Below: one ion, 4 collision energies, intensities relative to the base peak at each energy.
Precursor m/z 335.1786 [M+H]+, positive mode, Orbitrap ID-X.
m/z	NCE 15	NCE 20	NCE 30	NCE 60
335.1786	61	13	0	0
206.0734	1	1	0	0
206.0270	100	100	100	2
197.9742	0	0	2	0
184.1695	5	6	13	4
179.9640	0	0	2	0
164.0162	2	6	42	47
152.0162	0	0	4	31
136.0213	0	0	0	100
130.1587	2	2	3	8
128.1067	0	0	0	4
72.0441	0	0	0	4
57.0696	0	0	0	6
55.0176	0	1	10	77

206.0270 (C10H8NO2S+) is most intense at low collision energy but is overtaken by 136.0213 (C7H6NS+) at high collision energy.
FORMULA: C18H26N2O2S
SMILES: CCCCN(CCCC)C(=O)CCn1c(=O)sc2ccccc21
